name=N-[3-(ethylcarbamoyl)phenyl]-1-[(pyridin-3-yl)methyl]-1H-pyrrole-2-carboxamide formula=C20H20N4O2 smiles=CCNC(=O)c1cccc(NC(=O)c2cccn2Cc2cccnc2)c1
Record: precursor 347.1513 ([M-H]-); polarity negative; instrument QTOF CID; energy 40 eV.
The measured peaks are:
high (> 30 %):
118.0299 [C7H4NO-] 155.0616 [C10H7N2-] 157.0775 [C10H9N2-] 189.0670 [C10H9N2O2-]
mid (5–30 %):
130.0662 [C9H8N-] 163.0884 [C9H11N2O-] 254.0940 [C14H12N3O2-]
low (≤ 5 %):
78.0340 [C5H4N-] 92.0506 [C6H6N-] 129.0580 [C9H7N-] 175.0878 [C10H11N2O-] 183.0563 [C11H7N2O-] 183.0935 [C12H11N2-] 233.1085 254.1322 [C15H16N3O-]
Collision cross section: 190.8
